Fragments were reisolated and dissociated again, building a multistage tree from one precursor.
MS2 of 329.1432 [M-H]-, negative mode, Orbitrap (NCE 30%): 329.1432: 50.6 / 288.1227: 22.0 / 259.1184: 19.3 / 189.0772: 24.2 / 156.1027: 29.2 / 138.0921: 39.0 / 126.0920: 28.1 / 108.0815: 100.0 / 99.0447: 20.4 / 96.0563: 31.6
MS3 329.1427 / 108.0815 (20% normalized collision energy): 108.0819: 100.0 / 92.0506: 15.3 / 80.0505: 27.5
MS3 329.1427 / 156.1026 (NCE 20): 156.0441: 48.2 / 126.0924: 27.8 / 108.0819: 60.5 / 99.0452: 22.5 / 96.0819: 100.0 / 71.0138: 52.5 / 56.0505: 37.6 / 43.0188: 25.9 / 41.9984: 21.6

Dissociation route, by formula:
C14H19F2N4O3-, minus C7H9F2N3O3 gives C7H10N-
C14H19F2N4O3-, minus C6H5F2N3O gives C8H14NO2-
formula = C14H20F2N4O3
smiles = Cn1ncc(NC(=O)N2CCOC(C3CCCO3)C2)c1C(F)F
